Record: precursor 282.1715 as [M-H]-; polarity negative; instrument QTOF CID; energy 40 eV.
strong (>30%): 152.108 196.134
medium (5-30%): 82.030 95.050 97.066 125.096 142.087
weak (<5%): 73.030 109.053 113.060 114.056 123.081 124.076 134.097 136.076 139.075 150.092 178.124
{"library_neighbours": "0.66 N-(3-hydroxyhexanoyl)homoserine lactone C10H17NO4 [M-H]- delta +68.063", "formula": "C15H25NO4", "fragments": "196.134 C11H18NO2-, 152.108 C9H14NO-, 142.087 C7H12NO2-, 125.096 C8H13O-, 82.030 C4H4NO-", "smiles": "CC(CN(C(=O)C1C(C)OC(C)C1C)C1CC1)C(=O)O"}
